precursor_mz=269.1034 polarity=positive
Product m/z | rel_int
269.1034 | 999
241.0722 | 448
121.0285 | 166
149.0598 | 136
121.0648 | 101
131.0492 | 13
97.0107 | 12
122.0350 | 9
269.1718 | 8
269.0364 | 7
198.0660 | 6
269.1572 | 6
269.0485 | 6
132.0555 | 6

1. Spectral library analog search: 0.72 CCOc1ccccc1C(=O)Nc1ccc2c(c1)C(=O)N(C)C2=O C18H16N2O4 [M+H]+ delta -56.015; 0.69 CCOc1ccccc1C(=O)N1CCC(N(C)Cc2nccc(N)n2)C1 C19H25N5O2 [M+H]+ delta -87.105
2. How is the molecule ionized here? [M+H]+
3. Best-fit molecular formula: C14H12N4O2
4. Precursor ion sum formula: C14H13N4O2+
5. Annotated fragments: 241.0722 C12H9N4O2+, 121.0648 C8H9O+
6. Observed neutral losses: C2H4 (ethylene) to 241.0722
7. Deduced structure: c1cc(-c2noc(-c3ccccc3OCC)n2)ncn1
8. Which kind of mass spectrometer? Orbitrap ID-X
9. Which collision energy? NCE 20%
